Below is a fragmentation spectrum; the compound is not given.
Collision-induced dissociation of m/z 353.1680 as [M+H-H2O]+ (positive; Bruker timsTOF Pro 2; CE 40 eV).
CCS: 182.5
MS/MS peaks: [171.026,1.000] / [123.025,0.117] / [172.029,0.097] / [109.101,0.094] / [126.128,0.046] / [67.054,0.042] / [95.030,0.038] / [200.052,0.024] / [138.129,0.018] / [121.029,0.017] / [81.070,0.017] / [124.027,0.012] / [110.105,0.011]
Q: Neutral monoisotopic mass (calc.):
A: 370.1704
Q: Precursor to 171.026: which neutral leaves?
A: C10H18N2O
Q: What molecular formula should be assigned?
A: C18H24F2N2O4
Q: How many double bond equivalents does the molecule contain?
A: 7
Q: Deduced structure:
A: O=C(CNC(=O)c1ccccc1OC(F)F)NCC1(O)CCCCCC1
